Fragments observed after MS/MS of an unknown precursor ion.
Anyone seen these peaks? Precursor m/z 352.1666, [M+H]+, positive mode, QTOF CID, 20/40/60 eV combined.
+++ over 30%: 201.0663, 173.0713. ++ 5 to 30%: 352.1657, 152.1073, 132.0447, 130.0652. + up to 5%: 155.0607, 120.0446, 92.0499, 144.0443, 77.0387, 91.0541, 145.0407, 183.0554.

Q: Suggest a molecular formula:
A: C20H21N3O3
Q: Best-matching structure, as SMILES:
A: Cc1ccc(OCCNC(=O)CCc2nc3ccccc3c(=O)[nH]2)cc1
